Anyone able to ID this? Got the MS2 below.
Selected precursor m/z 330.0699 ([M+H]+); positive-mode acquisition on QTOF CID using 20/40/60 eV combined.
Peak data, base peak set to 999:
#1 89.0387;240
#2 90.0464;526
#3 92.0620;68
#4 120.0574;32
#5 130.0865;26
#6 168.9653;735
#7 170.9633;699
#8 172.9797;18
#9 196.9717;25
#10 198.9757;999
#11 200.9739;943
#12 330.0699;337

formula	C14H20BrNO3
smiles	COc1cc(Br)ccc1CN1CC(OC)CC1CO
